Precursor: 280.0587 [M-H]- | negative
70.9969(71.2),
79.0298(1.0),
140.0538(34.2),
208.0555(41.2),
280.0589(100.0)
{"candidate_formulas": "C12H15N3OS2 (+1.1 ppm), C14H10F3NO2 (-1.4 ppm), C9H11ClF3N5 (+1.7 ppm), C5H12F4N5O2P (-1.8 ppm), C11H11N3O6 (+4.2 ppm); 40 CHNOPSFCl formulas within 10 ppm", "formula": "C12H15N3OS2", "precursor_ion": "C12H14N3OS2-", "groups": "amide; thiazole", "smiles": "Cc1cnc(NC(=O)c2sc(C(C)C)nc2C)s1", "instrument": "Bruker timsTOF Pro 2", "collision_energy": "20/40/60 eV combined", "ccs": "170.2"}
